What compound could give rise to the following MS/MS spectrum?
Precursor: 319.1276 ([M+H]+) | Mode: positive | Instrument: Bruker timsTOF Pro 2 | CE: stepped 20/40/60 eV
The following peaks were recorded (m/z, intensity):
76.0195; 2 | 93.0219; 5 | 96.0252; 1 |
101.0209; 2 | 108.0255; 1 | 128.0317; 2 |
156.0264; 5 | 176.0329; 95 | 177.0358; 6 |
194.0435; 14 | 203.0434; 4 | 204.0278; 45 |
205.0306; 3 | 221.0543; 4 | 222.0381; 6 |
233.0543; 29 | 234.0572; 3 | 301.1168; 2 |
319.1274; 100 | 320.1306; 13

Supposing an [M+H]+ ion, M works out to 319.1276 - 1.0073 = 318.1203 Da.
Exam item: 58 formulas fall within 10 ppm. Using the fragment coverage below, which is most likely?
C10H19N6O4P -0.7 ppm, 91%
C9H15FN8O4 +0.9 ppm, 92%
C14H17F3N2O3 +3.8 ppm, 92%
C10H16F2N8S +5.2 ppm, 91%
Tie-break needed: C14H17F3N2O3 = C9H15FN8O4 on fragment coverage. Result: C14H17F3N2O3 (+3.8 ppm, RDBE 6).
Consistent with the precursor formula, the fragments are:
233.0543 C9H8F3N2O2+, loss of C5H10O
221.0543 C8H8F3N2O2+, loss of C6H10O
204.0278 C8H5F3NO2+, loss of C6H13NO
203.0434 C8H6F3N2O+, loss of C6H12O2
176.0329 C7H5F3NO+, loss of C7H13NO2
Substructures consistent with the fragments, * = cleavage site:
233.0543 *CNC(=O)c1ccc(OCC(F)(F)F)cn1
221.0543 *NC(=O)c1ccc(OCC(F)(F)F)cn1
204.0278 *C(=O)c1ccc(OCC(F)(F)F)cn1
176.0329 *c1ccc(OCC(F)(F)F)cn1
Solution: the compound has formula C14H17F3N2O3 and SMILES CCC1(CNC(=O)c2ccc(OCC(F)(F)F)cn2)COC1.
